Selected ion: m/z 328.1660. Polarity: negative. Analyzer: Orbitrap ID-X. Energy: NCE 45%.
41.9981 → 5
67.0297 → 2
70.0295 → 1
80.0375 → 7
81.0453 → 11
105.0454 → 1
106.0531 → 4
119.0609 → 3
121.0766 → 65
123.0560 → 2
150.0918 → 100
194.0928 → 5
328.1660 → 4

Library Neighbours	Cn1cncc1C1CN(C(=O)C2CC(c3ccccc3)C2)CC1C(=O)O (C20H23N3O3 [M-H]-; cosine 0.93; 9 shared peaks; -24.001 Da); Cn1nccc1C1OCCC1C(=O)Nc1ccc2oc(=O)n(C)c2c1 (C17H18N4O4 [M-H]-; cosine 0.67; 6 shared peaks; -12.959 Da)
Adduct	[M-H]-
Neutral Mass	329.1739
Candidate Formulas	C18H23N3O3 (-2.0 ppm), C9H25FN7O3P (-2.4 ppm), C11H28FN5OS2 (+4.1 ppm); 18 CHNOPSFCl formulas within 5 ppm
Formula	C18H23N3O3
Smiles	Cn1cncc1C1CN(C(=O)C2CC3C=CC2CC3)CC1C(=O)O
